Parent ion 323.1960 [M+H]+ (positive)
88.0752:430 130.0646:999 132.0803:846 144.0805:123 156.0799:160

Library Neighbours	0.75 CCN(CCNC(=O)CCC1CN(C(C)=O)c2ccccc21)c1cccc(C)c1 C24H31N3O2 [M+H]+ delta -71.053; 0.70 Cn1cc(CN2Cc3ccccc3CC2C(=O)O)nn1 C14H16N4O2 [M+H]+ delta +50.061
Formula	C17H26N2O4
Fragments	132.0803 C9H10N+, 130.0646 C9H8N+, 88.0752 C4H10NO+
Smiles	COCC(O)CN(CCO)CC(O)Cn1ccc2ccccc21
Name	1-[(2-HYDROXY-3-METHOXYPROPYL)(2-HYDROXYETHYL)AMINO]-3-(1H-INDOL-1-YL)PROPAN-2-OL
Instrument	Orbitrap ID-X
Collision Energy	NCE 60
